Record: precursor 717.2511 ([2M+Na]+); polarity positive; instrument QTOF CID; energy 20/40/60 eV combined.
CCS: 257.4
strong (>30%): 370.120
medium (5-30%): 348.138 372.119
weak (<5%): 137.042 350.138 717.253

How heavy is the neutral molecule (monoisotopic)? 347.1304. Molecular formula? C17H21N3O3S. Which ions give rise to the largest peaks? 370.120 C17H21N3NaO3S+. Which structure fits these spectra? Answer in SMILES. CC1(C2CC2)NC(=O)N(CC(=O)N2CCCC2c2ccsc2)C1=O.
